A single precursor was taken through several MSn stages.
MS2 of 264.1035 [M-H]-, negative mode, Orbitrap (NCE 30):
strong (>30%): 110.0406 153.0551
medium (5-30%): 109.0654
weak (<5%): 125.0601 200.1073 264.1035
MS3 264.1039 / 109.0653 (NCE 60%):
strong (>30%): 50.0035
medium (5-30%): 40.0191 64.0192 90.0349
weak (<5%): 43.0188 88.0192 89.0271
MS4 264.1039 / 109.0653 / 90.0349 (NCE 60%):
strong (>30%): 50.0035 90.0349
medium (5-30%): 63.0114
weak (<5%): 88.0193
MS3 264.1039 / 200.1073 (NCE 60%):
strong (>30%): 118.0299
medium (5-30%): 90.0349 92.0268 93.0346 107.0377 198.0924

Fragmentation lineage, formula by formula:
C14H15FNO3-, minus C7H6FNO2 gives C7H9O-
C14H15FNO3-, minus CHFO2 gives C13H14NO-
Q: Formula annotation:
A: C14H16FNO3
Q: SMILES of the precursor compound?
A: O=C(O)C1CCCCC1C(=O)Nc1ccccc1F
